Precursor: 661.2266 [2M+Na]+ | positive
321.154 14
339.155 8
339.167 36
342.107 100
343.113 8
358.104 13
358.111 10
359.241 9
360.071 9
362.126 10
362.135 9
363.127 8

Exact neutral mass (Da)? 319.1182
What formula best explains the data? C16H13N7O
Annotated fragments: 342.107 C16H13N7NaO+
Output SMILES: c1(C)cnc(Cn2nnc3c(cnn3-c3ccccc3)c2=O)cn1
Which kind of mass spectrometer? Bruker timsTOF Pro 2
CE: 40 eV
CCS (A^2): 258.4
